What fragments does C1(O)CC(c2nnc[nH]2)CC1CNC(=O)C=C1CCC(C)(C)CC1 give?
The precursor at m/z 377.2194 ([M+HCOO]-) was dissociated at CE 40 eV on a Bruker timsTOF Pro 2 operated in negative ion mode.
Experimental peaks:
{331.214 | 100% <C18H27N4O2->; 313.205 | 57% <C18H25N4O->; 162.067 | 39% <C8H8N3O->; 163.099 | 24% <C8H11N4->; 164.083 | 20% <C8H10N3O->; 146.072 | 11% <C8H8N3->; 181.109 | 8% <C8H13N4O->; 166.124 | 5% <C10H16NO->; 134.072 | 3% <C7H8N3->; 189.077 | 2% <C9H9N4O->}
CCS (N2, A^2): 192.4
